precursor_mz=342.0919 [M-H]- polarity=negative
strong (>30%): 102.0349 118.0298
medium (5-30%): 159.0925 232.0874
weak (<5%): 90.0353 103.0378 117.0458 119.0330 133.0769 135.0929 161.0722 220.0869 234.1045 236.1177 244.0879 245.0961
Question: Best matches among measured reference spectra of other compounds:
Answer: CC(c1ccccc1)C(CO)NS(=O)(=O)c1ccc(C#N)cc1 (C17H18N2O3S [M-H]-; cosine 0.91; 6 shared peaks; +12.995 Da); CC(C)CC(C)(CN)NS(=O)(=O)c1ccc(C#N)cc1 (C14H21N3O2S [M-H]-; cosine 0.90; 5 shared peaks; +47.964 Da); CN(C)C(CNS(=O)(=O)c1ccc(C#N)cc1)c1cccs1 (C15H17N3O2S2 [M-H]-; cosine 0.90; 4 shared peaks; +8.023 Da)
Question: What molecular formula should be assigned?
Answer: C17H17N3O3S
Question: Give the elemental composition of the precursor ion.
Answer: C17H16N3O3S-
Question: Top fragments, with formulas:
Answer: 161.0722 C9H9N2O-; 159.0925 C10H11N2-; 102.0349 C7H4N-
Question: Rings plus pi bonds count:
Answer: 11
Question: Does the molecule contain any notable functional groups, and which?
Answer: amide; aniline nitrogen; nitrile; sulfonamide; benzene ring
Question: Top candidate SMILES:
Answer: CC(=O)Nc1c(C)ccc(NS(=O)(=O)c2ccc(C#N)cc2)c1C
Question: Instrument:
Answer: Bruker timsTOF Pro 2
Question: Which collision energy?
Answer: 60 eV
Question: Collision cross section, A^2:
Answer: 180.4
